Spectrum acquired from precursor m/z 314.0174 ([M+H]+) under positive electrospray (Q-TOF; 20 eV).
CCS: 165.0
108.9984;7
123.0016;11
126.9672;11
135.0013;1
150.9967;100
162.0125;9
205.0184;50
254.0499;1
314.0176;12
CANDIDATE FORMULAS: C14H13Cl2NOS (+2.0 ppm), C13H7N5OS2 (+2.9 ppm), C6H11ClF3N3O4S (-3.1 ppm), C12H4ClN7O2 (-4.4 ppm), C10H13Cl2NO6 (-6.0 ppm); 75 CHNOPSFCl formulas within 10 ppm
FORMULA: C13H7N5OS2
FRAGMENTS: 162.0125 C7H4N3S+; 150.9967 C6H3N2OS+; 123.0016 C5H3N2S+
SMILES: c1(Sc2ccc3nccnc3n2)nnc(-c2cccs2)o1
